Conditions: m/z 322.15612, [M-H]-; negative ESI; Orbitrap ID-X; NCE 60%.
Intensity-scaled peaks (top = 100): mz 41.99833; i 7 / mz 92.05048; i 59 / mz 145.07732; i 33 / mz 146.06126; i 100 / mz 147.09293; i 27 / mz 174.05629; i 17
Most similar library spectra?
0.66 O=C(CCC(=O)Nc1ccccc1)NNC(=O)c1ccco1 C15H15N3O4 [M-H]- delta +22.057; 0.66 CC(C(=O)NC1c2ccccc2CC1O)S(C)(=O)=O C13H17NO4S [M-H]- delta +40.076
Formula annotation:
C19H21N3O2
Which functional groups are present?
amide; benzene ring
Putative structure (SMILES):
CC(=NNC(=O)CCC(=O)Nc1ccccc1)c1ccc(C)cc1
What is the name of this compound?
4-{2-[1-(4-methylphenyl)ethylidene]hydrazino}-4-oxo-N-phenylbutanamide
